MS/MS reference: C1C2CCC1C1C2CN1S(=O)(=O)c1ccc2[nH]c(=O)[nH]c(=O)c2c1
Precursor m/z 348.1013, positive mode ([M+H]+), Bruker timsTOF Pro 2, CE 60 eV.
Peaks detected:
77.040, 5 (C6H5+) | 78.035, 10 | 79.055, 17 (C6H7+) | 80.051, 17 | 90.035, 4 | 91.055, 4 (C7H7+) | 94.066, 4 (C6H8N+) | 105.046, 28 | 106.030, 100 | 107.086, 3 (C8H11+) | 122.097, 6 (C8H12N+) | 124.113, 7 (C8H14N+) | 133.040, 28 (C7H5N2O+) | 134.025, 31 | 161.035, 84 (C8H5N2O2+) | 177.030, 8
